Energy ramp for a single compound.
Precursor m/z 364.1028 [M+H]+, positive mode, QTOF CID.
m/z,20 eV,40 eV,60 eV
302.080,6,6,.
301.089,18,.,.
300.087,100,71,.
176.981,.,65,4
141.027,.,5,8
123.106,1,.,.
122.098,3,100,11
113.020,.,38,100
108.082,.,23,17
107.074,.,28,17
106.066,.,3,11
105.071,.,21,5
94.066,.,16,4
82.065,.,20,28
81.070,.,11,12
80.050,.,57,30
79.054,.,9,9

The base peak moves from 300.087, C14H16F2NO2S+, at the lowest energy to 113.020, C6H3F2+, at the highest.
FORMULA: C15H19F2NO5S
SMILES: CC(C)(C(=O)O)C1(O)CCN(S(=O)(=O)c2cc(F)cc(F)c2)CC1
